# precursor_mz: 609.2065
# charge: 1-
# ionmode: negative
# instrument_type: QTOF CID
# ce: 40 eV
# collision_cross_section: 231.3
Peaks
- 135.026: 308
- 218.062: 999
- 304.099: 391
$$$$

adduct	[2M-H]-
neutral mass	305.1063
formula	C16H16FNO4
precursor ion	C32H31F2N2O8-
fragments	304.099 C16H15FNO4-; 218.062 C12H9FNO2-; 135.026 C8H4FO-
groups	carboxylic acid, amide, benzene ring, furan, aryl fluoride
smiles	CC(CN(C(=O)c1cc2cc(F)ccc2o1)C1CC1)C(=O)O
name	3-[N-cyclopropyl-1-(5-fluoro-1-benzofuran-2-yl)formamido]-2-methylpropanoic acid
